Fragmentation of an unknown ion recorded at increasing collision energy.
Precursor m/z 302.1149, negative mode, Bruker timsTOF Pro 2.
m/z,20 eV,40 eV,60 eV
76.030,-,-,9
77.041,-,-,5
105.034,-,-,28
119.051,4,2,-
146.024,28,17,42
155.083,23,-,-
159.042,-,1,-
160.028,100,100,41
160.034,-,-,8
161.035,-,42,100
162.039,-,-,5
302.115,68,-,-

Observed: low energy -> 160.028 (C8H4N2O2-) base peak; high energy -> 161.035 (C8H5N2O2-) base peak.
Precursor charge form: [M-H]-. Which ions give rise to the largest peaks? 161.035 C8H5N2O2-; 160.028 C8H4N2O2-; 146.024 C8H4NO2-. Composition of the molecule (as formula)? C15H17N3O4. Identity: 2-(1,4-dioxo-1,2,3,4-tetrahydrophthalazin-2-yl)-N-[(oxolan-3-yl)methyl]acetamide. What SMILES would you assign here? O=C(Cn1[nH]c(=O)c2ccccc2c1=O)NCC1CCOC1.
